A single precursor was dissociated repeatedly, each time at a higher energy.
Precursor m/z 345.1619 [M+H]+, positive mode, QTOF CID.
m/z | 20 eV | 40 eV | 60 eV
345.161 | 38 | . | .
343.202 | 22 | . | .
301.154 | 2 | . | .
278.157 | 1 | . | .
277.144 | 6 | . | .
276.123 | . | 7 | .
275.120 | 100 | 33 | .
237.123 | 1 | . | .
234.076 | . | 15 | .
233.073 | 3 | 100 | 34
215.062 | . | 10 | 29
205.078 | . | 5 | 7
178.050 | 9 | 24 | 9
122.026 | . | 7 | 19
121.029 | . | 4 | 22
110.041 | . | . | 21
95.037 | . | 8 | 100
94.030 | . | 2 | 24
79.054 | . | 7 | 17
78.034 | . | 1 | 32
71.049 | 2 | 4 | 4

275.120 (C15H16FN2O2+) dominates at low energy and 95.037 (C5H5NO+) at high energy.
Peak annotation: 275.120 C15H16FN2O2+; 233.073 C12H10FN2O2+; 215.062 C12H8FN2O+; 178.050 C9H8NO3+; 121.029 C7H5O2+; 110.041 C6H5FN+; 95.037 C5H5NO+; 79.054 C6H7+
Determine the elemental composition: C19H21FN2O3
Structure, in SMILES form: CC(C)N(C(=O)c1ccnc(OC2CCOC2)c1)c1ccc(F)cc1
